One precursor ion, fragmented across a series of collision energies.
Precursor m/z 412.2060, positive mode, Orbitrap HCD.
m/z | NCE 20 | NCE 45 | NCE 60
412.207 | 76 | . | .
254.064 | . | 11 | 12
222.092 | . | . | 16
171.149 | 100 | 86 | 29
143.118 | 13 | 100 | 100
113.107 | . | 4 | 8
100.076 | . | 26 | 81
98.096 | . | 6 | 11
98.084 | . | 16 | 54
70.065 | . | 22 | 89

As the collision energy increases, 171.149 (C9H19N2O+) gives way to 143.118 (C7H15N2O+) as the dominant ion.
adduct: [M+H]+
formula: C23H29N3O2S
class: Phenothiazines
smiles: CC(=O)c1ccc2c(c1)N(CCCN1CCN(CCO)CC1)c1ccccc1S2
name: Acetophenazine
